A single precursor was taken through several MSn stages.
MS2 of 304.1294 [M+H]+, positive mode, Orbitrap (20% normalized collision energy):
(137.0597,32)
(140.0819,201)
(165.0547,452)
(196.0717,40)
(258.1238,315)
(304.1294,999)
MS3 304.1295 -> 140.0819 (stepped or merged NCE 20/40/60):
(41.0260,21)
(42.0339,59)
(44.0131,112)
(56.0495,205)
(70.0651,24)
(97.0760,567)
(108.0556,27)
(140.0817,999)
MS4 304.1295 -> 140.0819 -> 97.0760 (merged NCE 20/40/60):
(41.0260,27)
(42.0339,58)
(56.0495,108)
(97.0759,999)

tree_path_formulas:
C15H18N3O4+ -(C9H8O3)-> C6H10N3O+ -(CHNO)-> C5H9N2+
Formula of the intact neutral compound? C15H17N3O4. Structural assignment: COc1ccc(C(NC(=O)c2cc(C)nn2C)C(=O)O)cc1.
